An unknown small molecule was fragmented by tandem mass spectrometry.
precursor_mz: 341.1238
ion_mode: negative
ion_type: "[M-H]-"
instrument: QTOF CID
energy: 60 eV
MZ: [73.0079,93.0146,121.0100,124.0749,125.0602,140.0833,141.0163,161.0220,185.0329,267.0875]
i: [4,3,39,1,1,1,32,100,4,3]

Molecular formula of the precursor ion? C15H16F3N4O2-
MS2 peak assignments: 161.0220 C7H4F3O-; 141.0163 C7H3F2O-; 121.0100 C7H2FO-; 73.0079 C6H-
Which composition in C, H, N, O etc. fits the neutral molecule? C15H17F3N4O2
Name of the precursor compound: N-[1-methyl-3-(propan-2-yl)-1H-1,2,4-triazol-5-yl]-2-[4-(trifluoromethyl)phenoxy]acetamide
SMILES: Cn1nc(C(C)C)nc1NC(=O)COc1ccc(C(F)(F)F)cc1
